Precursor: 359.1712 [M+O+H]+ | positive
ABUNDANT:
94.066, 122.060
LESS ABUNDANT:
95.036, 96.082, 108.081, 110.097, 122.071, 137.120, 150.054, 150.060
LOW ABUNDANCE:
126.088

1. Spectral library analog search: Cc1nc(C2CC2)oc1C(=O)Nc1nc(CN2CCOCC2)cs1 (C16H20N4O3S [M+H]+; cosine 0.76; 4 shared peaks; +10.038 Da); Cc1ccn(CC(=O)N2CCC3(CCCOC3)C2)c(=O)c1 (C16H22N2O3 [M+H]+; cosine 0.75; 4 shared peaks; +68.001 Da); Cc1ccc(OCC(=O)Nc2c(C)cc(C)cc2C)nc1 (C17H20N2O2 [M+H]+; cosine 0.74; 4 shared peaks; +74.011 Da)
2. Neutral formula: C18H22N4O3
3. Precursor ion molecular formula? C18H23N4O4+
4. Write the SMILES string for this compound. Cc1nnc(C23CCCC2CN(C(=O)c2oc(C4CC4)nc2C)C3)o1
5. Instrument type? Bruker timsTOF Pro 2
6. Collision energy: 60 eV
7. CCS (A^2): 261.9
